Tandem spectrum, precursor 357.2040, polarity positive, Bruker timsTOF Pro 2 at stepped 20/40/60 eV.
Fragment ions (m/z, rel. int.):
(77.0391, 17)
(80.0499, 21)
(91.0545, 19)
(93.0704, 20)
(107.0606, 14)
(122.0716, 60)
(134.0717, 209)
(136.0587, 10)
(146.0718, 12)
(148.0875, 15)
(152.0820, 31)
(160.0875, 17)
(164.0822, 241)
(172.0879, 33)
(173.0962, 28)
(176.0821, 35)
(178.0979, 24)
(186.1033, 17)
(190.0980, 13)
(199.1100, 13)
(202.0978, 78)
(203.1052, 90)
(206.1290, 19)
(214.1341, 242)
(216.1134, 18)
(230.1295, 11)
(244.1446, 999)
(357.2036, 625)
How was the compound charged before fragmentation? [M+H]+
Mass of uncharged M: 356.1961
Which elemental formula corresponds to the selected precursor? C18H25N6O2+
Fragmentation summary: 244.1446 C14H18N3O+; 214.1341 C13H16N3+; 164.0822 C8H10N3O+
The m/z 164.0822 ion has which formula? C8H10N3O+
What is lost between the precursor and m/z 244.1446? C4H7N3O
Write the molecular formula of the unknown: C18H24N6O2
Unsaturation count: 10
Which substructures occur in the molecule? aniline nitrogen, pyrrolidine, pyrimidine
Report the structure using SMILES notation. CCn1c(C2C(C3CC3)CCN2c2ncc3c(n2)CCOC3)n[nH]c1=O
